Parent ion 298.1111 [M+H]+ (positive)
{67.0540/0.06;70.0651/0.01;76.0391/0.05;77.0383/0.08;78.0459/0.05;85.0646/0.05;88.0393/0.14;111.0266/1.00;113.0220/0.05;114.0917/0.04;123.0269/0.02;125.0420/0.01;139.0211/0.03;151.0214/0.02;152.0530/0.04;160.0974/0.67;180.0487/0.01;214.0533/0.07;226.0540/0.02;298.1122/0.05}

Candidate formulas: C14H19NO4S (+1.2 ppm), C13H17FN3O2P (-1.4 ppm), C15H15N5S (-3.3 ppm); 32 CHNOPSFCl formulas within 10 ppm. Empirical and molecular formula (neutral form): C14H19NO4S. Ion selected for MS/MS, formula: C14H20NO4S+. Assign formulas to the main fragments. 214.0533 C9H12NO3S+, 160.0974 C7H14NO3+, 113.0220 C5H5O3+, 111.0266 C6H7S+, 88.0393 C3H6NO2+, 85.0646 C5H9O+, 76.0391 C2H6NO2+, 67.0540 C5H7+. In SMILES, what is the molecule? Cc1ccc(CC(=O)N(CC(=O)O)C2CCOCC2)s1. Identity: 2-[2-(5-methylthiophen-2-yl)-N-(oxan-4-yl)acetamido]acetic acid. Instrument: Bruker timsTOF Pro 2. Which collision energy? stepped 20/40/60 eV. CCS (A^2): 168.3.
